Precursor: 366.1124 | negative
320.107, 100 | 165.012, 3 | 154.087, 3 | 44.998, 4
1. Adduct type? [M+HCOO]-
2. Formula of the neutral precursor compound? C15H19N3O3S
3. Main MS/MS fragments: 320.107 C15H18N3O3S-, 154.087 C8H12NO2-
4. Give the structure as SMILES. O=C(Cn1cnc2sccc2c1=O)NCC1(O)CCCCC1
5. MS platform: Orbitrap ID-X
6. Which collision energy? NCE 20%
